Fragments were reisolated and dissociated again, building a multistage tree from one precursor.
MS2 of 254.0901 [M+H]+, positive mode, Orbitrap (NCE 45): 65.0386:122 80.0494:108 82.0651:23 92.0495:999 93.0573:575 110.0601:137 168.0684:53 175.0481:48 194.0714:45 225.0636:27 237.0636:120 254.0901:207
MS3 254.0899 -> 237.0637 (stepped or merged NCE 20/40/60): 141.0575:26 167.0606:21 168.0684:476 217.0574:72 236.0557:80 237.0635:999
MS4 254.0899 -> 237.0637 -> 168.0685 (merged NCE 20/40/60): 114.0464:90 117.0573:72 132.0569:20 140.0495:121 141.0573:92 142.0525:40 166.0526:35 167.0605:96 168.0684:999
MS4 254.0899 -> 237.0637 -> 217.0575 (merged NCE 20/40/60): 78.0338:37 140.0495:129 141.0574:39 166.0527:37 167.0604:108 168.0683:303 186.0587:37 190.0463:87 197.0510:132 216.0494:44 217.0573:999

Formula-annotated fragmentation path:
C12H11F3N3+ -(H3N)-> C12H8F3N2+ -(CF3)-> C11H8N2+
C12H11F3N3+ -(H3N)-> C12H8F3N2+ -(FH)-> C12H7F2N2+
{"formula": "C12H10F3N3", "smiles": "FC(F)(F)c1ccnc(NCc2cccnc2)c1"}
